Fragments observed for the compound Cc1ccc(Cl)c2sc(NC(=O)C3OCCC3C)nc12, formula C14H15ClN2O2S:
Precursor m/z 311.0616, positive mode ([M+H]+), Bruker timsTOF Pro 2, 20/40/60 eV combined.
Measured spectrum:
(85.0653, 321)[C5H9O+] (163.0335, 21) (164.0412, 101) (199.0100, 1000)[C8H8ClN2S+] (224.9893, 43)[C9H6ClN2OS+] (311.0616, 756)[C14H16ClN2O2S+]
